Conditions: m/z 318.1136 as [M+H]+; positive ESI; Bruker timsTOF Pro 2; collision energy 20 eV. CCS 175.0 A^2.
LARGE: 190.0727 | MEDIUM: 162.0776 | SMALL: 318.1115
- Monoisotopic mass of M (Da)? 317.1059
- So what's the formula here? C13H15N7OS
- Which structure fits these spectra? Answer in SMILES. Cc1nc(CNC(=O)CN(C)c2ncnc3nc[nH]c23)cs1
